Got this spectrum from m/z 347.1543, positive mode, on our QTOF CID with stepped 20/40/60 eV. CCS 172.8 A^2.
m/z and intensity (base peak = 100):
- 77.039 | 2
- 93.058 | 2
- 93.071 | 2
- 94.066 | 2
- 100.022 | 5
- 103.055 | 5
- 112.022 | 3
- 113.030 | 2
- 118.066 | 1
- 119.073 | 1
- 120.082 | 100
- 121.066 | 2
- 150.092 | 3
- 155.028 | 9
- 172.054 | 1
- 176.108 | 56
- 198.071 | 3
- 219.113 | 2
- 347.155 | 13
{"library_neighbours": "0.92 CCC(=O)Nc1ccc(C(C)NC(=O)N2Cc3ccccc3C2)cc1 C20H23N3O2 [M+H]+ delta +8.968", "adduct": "[M+H]+", "candidate_formulas": "C25H18N2 (+0.1 ppm), C17H22N4O2S (+2.0 ppm), C20H24FO2P (-8.0 ppm), C13H18N10S (+9.7 ppm); 69 CHNOPSFCl formulas within 10 ppm", "formula": "C17H22N4O2S", "precursor_ion": "C17H23N4O2S+", "diagnostic_ions": "77.039 = phenyl", "rdbe": "9", "smiles": "CCC(=O)Nc1ccc(C(C)NC(=O)NCc2scnc2C)cc1"}
